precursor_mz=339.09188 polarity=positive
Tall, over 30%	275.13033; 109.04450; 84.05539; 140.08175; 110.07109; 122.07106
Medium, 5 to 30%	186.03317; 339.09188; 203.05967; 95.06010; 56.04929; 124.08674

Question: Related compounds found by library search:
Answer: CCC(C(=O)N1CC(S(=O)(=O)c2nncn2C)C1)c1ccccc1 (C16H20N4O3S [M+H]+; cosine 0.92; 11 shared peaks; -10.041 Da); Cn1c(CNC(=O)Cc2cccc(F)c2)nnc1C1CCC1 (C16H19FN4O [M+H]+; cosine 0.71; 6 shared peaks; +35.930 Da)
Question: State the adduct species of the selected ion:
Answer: [M+H]+
Question: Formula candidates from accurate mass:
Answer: C14H15FN4O3S (-0.8 ppm), C11H19ClF4N2OS (+1.0 ppm), C10H19F4N2O2PS (+1.5 ppm), C9H16ClFN8OS (+1.7 ppm); 52 CHNOPSFCl formulas within 5 ppm
Question: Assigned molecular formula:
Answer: C14H15FN4O3S
Question: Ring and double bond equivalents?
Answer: 9
Question: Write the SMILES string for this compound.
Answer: n1cn(C)c(S(=O)(=O)C2CN(C(=O)Cc3ccc(F)cc3)C2)n1
Question: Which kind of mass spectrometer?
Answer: Orbitrap ID-X
Question: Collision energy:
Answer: NCE 20/30/60 merged
